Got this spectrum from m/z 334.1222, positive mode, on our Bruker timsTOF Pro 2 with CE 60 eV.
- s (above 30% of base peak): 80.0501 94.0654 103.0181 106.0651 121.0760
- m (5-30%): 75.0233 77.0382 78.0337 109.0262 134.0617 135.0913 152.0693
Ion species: [M+H]+
Which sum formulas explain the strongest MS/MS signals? 135.0913 C8H11N2+; 121.0760 C7H9N2+; 106.0651 C7H8N+; 103.0181 C7H3O+; 94.0654 C6H8N+; 80.0501 C5H6N+; 78.0337 C5H4N+; 75.0233 C6H3+
Fragment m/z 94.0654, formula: C6H8N+
Formula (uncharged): C16H19N3O3S
Count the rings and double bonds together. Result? 9
Translate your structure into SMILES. CNC(=O)c1ccc(S(=O)(=O)N2CCn3cccc3C2C)cc1
